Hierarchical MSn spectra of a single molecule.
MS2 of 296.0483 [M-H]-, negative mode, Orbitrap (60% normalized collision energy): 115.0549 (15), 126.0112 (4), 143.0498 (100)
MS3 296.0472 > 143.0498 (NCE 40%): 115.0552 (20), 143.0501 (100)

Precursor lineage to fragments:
C17H11ClNO2- -(C7H4ClNO)-> C10H7O-
- Best-fit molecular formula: C17H12ClNO2
- Compound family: Benzenoids > Naphthalenes > Naphthalenecarboxylic acids and derivatives
- Structure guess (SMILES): O=C(Nc1ccc(Cl)cc1)c1cc2ccccc2cc1O
